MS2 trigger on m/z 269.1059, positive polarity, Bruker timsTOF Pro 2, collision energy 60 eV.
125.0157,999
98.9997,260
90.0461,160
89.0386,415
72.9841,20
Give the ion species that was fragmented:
[M+H]+
Formula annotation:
C13H17ClN2O2
Which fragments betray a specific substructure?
125.0157 = chlorobenzyl
Structure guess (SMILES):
N1(C(=O)COCc2ccccc2Cl)CCNCC1
Common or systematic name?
2-[(2-chlorophenyl)methoxy]-1-(piperazin-1-yl)ethan-1-one
